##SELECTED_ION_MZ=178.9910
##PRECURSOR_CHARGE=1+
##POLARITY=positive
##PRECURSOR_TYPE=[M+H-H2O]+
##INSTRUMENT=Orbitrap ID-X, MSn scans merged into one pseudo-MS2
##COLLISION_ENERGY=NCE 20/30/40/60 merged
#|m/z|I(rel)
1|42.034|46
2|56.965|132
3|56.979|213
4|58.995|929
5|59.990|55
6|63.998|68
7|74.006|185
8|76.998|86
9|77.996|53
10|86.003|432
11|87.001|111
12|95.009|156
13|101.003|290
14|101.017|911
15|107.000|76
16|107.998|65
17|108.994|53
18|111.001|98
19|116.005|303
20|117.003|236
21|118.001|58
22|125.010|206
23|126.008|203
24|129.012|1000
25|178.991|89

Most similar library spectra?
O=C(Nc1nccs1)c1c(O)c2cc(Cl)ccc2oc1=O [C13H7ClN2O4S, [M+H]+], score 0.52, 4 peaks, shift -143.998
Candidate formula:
C7H4N2O3S
Elucidated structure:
O=C(O)c1cnc2sccn2c1=O
